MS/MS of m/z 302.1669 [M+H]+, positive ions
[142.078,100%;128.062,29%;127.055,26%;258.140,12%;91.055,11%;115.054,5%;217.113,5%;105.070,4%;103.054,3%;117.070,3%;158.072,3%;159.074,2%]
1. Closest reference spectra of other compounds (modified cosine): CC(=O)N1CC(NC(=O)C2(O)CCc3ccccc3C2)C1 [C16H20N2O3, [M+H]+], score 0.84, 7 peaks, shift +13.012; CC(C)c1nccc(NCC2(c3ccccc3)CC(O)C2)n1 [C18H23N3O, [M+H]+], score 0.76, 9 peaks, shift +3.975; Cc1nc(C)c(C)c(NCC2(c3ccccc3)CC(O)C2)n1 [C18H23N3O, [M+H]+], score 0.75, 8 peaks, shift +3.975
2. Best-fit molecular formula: C17H20FN3O
3. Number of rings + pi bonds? 9
4. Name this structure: (1s,3s)-3-{[(6-ethyl-5-fluoropyrimidin-4-yl)amino]methyl}-3-phenylcyclobutan-1-ol
5. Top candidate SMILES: C(C)c1ncnc(NCC2(c3ccccc3)CC(O)C2)c1F
6. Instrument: Bruker timsTOF Pro 2
7. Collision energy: 40 eV
8. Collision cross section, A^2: 173.7
